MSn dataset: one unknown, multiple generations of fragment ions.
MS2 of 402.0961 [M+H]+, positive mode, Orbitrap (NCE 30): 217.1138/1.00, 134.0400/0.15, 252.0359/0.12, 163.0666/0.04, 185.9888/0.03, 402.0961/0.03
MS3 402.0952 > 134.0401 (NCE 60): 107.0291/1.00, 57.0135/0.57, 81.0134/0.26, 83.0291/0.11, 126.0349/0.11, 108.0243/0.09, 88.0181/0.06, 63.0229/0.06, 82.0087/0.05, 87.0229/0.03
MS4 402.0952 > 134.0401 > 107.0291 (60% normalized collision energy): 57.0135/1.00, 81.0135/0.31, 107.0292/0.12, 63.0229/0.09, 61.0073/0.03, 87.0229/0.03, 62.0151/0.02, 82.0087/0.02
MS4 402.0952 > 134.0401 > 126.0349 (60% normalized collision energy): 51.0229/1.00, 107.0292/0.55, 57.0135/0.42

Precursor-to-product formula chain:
C19H18ClFN5S+ -(C11H13ClN4S)-> C8H5FN+ -(CHN)-> C7H4F+
Formula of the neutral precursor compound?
C19H17ClFN5S
Molecular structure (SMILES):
c1(Cl)cc2c(NC3CCN(Cc4ccc(F)c(C#N)c4)CC3)ncnc2s1
